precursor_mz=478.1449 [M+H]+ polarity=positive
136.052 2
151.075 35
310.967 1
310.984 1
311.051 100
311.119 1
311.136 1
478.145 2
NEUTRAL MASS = 477.1392
FORMULA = C22H27N3O5S2
PRECURSOR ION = C22H28N3O5S2+
FRAGMENTS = 311.051 C13H15N2O3S2+; 151.075 C9H11O2+
SMILES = CCCCN1C(SCC(=O)NCc2cccc(OC)c2OC)=NS(=O)(=O)c2ccccc21
INSTRUMENT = Orbitrap ID-X
COLLISION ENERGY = NCE 15%
